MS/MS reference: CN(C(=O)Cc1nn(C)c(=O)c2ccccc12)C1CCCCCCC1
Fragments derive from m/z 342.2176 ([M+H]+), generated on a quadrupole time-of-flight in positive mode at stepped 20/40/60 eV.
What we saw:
m/z: 91.0549 relInt: 2
m/z: 116.0502 relInt: 3
m/z: 144.0453 relInt: 2 ann: C9H6NO+
m/z: 145.0529 relInt: 5
m/z: 145.0772 relInt: 3 ann: C9H9N2+
m/z: 146.0611 relInt: 15
m/z: 155.0612 relInt: 7 ann: C10H7N2+
m/z: 173.0718 relInt: 46 ann: C10H9N2O+
m/z: 201.0668 relInt: 30 ann: C11H9N2O2+
m/z: 232.1093 relInt: 100 ann: C12H14N3O2+
m/z: 342.2188 relInt: 23 ann: C20H28N3O2+
